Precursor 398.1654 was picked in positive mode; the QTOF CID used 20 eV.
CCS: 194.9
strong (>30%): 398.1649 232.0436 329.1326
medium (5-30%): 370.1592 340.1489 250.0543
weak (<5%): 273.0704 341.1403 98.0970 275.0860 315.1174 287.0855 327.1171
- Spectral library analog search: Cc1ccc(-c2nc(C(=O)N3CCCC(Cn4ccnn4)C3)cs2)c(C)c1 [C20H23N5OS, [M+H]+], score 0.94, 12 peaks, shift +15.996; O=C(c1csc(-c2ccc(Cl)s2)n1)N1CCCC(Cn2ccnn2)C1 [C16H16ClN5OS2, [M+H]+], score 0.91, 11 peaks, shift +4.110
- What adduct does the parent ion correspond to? [M+H]+
- Which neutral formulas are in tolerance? C21H29Cl2NO2 (+1.5 ppm), C20H23N5O2S (+2.2 ppm), C12H27N7O4S2 (+3.9 ppm), C16H26ClF6NO (-6.5 ppm), C13H25F5N3O3P (+6.9 ppm); 107 CHNOPSFCl formulas within 10 ppm
- what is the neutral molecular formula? C20H23N5O2S
- Annotate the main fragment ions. 329.1326 C18H21N2O2S+, 273.0704 C14H13N2O2S+, 250.0543 C15H10N2S+, 232.0436 C12H10NO2S+
- Contained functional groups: amide, benzene ring, piperidine, thiazole
- Structure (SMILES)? CCOc1ccc(-c2nc(C(=O)N3CCCC(Cn4ccnn4)C3)cs2)cc1
